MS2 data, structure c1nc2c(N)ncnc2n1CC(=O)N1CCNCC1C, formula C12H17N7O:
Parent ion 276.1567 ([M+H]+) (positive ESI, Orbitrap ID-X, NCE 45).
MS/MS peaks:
m/z 56.0492[14], 58.0648[15], 70.0648[13], 84.0804[11], 98.0834[10], 99.0913[27], 101.1069[35], 113.1069[22], 148.0614[89], 166.0720[58], 176.0564[100], 276.1568[7].
